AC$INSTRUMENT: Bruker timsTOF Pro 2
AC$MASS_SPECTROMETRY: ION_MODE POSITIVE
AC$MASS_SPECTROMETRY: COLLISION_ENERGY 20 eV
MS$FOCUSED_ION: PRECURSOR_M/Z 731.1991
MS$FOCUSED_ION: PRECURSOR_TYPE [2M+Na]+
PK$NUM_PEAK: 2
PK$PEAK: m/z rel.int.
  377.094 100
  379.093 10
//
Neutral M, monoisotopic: 354.1038
Neutral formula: C19H18N2O3S
